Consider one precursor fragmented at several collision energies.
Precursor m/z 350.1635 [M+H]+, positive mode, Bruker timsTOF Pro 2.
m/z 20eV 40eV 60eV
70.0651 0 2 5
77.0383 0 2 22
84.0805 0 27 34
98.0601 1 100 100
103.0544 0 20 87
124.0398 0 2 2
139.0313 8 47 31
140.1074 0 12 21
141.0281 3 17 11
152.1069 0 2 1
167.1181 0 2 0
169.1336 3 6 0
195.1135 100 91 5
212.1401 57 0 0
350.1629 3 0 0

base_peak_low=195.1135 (C10H15N2O2+); base_peak_high=98.0601 (C5H8NO+)
1. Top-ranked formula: C18H24ClN3O2
2. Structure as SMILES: C1CCCN1C(=O)C1CCN(C(=O)NC(C)c2ccc(Cl)cc2)C1
